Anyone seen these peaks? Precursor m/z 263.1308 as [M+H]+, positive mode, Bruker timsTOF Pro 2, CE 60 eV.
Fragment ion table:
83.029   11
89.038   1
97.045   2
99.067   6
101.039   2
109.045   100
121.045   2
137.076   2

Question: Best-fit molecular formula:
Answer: C13H15FN4O
Question: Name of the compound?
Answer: 2-(4-fluorophenyl)-2-methyl-N-(4-methyl-4H-1,2,4-triazol-3-yl)propanamide
Question: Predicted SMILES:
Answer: Cn1cnnc1NC(=O)C(C)(C)c1ccc(F)cc1
